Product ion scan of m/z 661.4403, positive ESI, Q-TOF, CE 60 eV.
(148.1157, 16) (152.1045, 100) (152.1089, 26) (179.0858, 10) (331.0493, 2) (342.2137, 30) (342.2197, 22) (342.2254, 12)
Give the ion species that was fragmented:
[2M+Na]+
Neutral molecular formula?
C18H29N3O2
Annotated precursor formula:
C36H58N6NaO4+
Annotated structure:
Cc1ccc(CNC(=O)N2CCCC2C(C)(C)O)c(N(C)C)c1
What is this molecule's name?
N-{[2-(dimethylamino)-4-methylphenyl]methyl}-2-(2-hydroxypropan-2-yl)pyrrolidine-1-carboxamide
